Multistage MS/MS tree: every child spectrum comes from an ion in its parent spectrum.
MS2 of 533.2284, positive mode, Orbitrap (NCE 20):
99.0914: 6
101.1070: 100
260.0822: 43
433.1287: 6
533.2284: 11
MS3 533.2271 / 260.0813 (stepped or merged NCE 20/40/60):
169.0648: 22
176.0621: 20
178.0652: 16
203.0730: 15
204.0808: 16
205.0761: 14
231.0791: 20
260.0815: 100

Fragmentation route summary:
C29H28F3N6O+, minus C13H18F3N3 gives C16H10N3O+
- Ionized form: [M+H]+
- What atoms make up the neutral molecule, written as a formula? C29H27F3N6O
- SMILES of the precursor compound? Cc1ccc(C(=O)Nc2ccc(CN3CCN(C)CC3)c(C(F)(F)F)c2)cc1C#Cc1cnc2[nH]ncc2c1
